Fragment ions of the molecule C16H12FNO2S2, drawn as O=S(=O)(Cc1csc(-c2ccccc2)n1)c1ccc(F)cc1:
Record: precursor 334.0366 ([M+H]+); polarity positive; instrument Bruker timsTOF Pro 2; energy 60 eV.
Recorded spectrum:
{70.995, 62} {77.038, 11} {104.050, 100} {147.027, 4} {174.038, 8} {175.045, 26}.
Collision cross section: 171.5
